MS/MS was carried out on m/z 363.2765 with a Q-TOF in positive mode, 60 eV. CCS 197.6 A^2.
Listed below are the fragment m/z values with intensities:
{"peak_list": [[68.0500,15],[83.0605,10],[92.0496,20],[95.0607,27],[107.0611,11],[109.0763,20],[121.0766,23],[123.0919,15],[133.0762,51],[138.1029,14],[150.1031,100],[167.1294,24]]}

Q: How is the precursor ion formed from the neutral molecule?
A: [M+H]+
Q: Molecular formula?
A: C20H34N4O2
Q: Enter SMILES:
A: Cn1cc(C2CN(C(=O)CC(C)(C)C)CC2NC(=O)CC(C)(C)C)cn1
Q: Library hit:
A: rac-N-[(3R,4S)-1-(3,3-dimethylbutanoyl)-4-(1-methyl-1H-pyrazol-4-yl)pyrrolidin-3-yl]-3,3-dimethylbutanamide
